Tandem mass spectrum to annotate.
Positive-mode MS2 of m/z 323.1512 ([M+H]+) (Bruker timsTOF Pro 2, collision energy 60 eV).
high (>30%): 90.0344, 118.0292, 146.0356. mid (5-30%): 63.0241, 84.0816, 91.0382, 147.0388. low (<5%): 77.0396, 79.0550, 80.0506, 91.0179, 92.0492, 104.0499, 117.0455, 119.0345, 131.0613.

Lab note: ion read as [M+H]+, so M = 323.1512 - 1.0073 = 322.1439 Da.
Of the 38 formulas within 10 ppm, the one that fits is C18H18N4O2 (+2.9 ppm, RDBE 12).
Explaining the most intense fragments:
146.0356 C7H4N3O+, loss of C11H15NO
90.0344 C6H4N+, loss of C12H15N3O2
84.0816 C5H10N+, loss of C13H9N3O2
77.0396 C6H5+, loss of C12H14N4O2; phenyl
63.0241 C5H3+, loss of C13H16N4O2
All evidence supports C18H18N4O2 with the connectivity O=C(c1cccc2nn[nH]c12)N1CCCC1COc1ccccc1.
